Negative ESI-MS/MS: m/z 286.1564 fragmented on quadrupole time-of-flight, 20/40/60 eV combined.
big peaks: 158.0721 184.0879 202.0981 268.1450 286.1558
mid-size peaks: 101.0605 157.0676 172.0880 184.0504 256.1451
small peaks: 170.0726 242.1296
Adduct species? [M-H]-. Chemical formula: C16H21N3O2. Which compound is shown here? N-[1-(2-hydroxyethyl)-3-phenyl-1H-pyrazol-5-yl]-3-methylbutanamide. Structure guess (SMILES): CC(C)CC(=O)Nc1cc(-c2ccccc2)nn1CCO.
